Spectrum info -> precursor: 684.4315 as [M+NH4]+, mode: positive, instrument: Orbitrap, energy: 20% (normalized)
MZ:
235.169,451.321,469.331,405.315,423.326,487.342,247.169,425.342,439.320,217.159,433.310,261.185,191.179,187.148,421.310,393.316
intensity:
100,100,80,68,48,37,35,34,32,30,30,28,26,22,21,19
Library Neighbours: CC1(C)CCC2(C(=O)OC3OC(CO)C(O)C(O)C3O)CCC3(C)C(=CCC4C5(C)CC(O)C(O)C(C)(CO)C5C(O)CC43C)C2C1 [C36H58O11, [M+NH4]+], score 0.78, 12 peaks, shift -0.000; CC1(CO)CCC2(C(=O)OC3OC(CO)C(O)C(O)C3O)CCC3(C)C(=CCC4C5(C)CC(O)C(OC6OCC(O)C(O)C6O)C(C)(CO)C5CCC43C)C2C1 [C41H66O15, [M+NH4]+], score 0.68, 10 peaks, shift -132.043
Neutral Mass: 666.3979
Formula: C36H58O11
Fragments: 469.331 C30H45O4+, 451.321 C30H43O3+, 235.169 C15H23O2+
Class: Lipids and lipid-like molecules > Prenol lipids > Terpene glycosides
Np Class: Terpenoids / Triterpenoids / Oleanane triterpenoids
Smiles: CC1(C)CCC2(C(=O)O)CCC3(C)C(=CCC4C5(C)CC(O)C(OC6OC(CO)C(O)C(O)C6O)C(C)(CO)C5C(O)CC43C)C2C1
Name: 3-(Hexopyranosyloxy)-2,6,23-trihydroxyolean-12-en-28-oic acid
Main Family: Sapotaceae
